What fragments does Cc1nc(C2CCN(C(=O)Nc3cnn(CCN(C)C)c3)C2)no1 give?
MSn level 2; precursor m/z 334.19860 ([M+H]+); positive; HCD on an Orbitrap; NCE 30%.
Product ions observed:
mz,intensity
72.08033,100
123.09119,11
165.06534,8
181.10794,20
198.08763,6
